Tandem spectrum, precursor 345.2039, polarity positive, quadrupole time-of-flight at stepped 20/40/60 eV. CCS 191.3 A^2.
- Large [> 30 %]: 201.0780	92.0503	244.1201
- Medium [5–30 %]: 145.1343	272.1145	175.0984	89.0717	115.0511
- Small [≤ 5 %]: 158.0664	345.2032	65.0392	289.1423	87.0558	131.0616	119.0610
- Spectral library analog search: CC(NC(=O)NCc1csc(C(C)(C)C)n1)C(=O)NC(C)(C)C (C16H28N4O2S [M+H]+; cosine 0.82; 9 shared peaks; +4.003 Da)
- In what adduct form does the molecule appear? [M+H]+
- Elemental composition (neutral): C17H24N6O2
- Precursor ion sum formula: C17H25N6O2+
- Rings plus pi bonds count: 9
- Propose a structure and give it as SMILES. O=C(Nc1cnn(Cc2ccccn2)c1)NC(C)C(=O)NC(C)(C)C
